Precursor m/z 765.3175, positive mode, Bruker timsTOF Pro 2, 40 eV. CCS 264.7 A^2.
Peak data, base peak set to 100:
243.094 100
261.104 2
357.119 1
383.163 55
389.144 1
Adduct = [2M+H]+
Neutral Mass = 382.1554
Precursor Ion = C38H39F2N12O4+
Formula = C19H19FN6O2
Rdbe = 13
Smiles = O=C(c1nn(-c2cccc(F)c2)c2c1CCCC2)N1CCn2c(n[nH]c2=O)C1
